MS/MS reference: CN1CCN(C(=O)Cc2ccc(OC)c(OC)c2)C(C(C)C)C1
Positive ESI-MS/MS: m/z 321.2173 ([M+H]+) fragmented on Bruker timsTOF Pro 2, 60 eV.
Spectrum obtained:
<pre>
77.0398 / 6 "C6H5+"
78.0475 / 3 "C6H6+"
79.0558 / 7 "C6H7+"
87.0926 / 6 "C4H11N2+"
89.0394 / 3 "C7H5+"
90.0475 / 10 "C7H6+"
91.0550 / 11 "C7H7+"
98.0848 / 10 "C5H10N2+"
100.1130 / 15 "C6H14N+"
105.0344 / 12 "C7H5O+"
106.0422 / 11 "C7H6O+"
107.0500 / 77 "C7H7O+"
118.0423 / 5 "C8H6O+"
126.1281 / 2 "C8H16N+"
135.0448 / 23 "C8H7O2+"
143.1553 / 9 "C8H19N2+"
151.0759 / 100 "C9H11O2+"
</pre>
Collision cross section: 178.1
